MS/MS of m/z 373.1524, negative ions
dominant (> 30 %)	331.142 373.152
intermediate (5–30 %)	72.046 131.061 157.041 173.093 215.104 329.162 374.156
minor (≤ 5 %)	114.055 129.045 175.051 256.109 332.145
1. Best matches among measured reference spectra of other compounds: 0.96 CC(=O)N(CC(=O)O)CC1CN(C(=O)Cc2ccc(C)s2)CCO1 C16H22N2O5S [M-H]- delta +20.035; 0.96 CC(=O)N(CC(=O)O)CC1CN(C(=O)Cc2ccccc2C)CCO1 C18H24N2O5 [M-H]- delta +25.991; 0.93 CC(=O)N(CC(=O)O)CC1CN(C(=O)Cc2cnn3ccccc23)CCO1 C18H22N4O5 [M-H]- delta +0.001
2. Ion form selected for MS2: [M-H]-
3. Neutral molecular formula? C18H22N4O5
4. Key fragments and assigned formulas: 331.142 C16H19N4O4-, 215.104 C9H15N2O4-, 173.093 C7H13N2O3-, 157.041 C9H5N2O-, 131.061 C8H7N2-
5. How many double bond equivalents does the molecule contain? 10
6. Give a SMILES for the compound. CC(=O)N(CC(=O)O)CC1CN(C(=O)Cc2cn3ccccc3n2)CCO1
7. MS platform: Bruker timsTOF Pro 2
8. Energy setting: 20/40/60 eV combined
9. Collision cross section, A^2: 184.7
